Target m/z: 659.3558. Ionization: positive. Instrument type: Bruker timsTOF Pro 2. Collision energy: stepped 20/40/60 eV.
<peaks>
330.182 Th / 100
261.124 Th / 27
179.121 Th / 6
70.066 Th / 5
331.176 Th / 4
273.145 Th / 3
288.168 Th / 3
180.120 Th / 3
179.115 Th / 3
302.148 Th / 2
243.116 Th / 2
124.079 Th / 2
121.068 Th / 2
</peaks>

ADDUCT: [2M+H]+
FORMULA: C18H23N3O3
PRECURSOR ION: C36H47N6O6+
DIAGNOSTIC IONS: 70.066 = pyrrolinium (proline/pyrrolidine immonium)
SMILES: CC(=O)Nc1c(C)ccc(NC(=O)C2CC(=O)N(C3CC3)C2)c1C
